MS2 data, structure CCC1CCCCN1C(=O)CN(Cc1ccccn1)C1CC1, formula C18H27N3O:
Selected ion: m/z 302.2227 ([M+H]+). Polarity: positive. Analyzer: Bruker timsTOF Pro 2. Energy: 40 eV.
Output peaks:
92.0499 506
106.0659 51
117.0580 46
118.0652 55
119.0619 158
120.0800 155
132.0816 154
133.0789 87
134.0969 151
144.0814 51
146.0846 54
161.1079 999
